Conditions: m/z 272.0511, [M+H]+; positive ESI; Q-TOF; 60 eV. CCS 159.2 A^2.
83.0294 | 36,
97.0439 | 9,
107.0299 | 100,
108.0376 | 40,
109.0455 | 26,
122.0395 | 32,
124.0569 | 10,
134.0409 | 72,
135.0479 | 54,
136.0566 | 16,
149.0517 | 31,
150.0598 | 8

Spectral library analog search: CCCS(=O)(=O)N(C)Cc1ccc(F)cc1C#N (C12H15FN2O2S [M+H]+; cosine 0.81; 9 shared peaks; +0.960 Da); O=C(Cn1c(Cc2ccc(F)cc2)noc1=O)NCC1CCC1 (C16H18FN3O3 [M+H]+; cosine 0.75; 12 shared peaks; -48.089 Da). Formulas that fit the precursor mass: C18H6FNO (+1.8 ppm), C10H10FN3O3S (+4.2 ppm), C12H8F3NO3 (-6.7 ppm); 33 CHNOPSFCl formulas within 10 ppm. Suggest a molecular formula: C10H10FN3O3S. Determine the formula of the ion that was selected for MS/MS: C10H11FN3O3S+. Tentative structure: Cc1ccc(F)cc1-c1nnc(NS(C)(=O)=O)o1.
